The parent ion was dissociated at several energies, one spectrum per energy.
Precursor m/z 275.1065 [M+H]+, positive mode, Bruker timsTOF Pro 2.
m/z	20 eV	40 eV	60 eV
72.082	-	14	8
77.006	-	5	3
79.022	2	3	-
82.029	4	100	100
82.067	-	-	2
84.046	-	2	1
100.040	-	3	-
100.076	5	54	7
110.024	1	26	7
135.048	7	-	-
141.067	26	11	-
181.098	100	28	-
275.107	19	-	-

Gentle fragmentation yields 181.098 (C9H13N2O2+) as the main ion, while stronger fragmentation makes 82.029 (C4H4NO+) the main ion.
What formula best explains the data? C11H18N2O4S. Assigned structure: CCS(=O)(=O)CC(C)N(C)C(=O)c1cc(C)no1.
